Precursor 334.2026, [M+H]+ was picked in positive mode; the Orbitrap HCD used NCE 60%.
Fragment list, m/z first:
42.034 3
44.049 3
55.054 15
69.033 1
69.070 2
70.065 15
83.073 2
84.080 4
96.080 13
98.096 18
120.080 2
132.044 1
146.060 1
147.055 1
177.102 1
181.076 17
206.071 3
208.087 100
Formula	C20H23N5
Smiles	c1cccc2c(N(C)CC3CCN(C)C3)nc(-c3cccnc3)nc12
